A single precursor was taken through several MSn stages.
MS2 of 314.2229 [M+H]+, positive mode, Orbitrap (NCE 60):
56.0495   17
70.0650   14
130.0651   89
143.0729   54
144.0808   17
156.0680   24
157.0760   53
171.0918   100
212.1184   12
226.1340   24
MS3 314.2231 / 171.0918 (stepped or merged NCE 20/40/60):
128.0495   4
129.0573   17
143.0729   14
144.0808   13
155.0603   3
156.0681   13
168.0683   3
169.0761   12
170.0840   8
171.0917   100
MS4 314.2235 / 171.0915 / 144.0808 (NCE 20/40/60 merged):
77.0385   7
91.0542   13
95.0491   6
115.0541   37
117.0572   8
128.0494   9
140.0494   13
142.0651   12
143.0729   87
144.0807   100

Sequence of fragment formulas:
C19H28N3O+, minus C8H17NO gives C11H11N2+, minus CHN gives C10H10N+
1. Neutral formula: C19H27N3O
2. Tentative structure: CC(C)(C)C(O)CN1CCN(c2ccnc3ccccc23)CC1
